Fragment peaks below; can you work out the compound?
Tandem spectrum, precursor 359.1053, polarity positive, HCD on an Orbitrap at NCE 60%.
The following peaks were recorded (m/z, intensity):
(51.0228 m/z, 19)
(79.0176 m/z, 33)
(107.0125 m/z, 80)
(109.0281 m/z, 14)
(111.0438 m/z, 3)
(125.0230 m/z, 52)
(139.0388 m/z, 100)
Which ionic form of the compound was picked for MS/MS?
[M+H]+
Best-fit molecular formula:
C18H18N2O4S
Translate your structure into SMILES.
COC(=O)c1coc(Cn2cnc3sc4c(c3c2=O)CCC(C)C4)c1
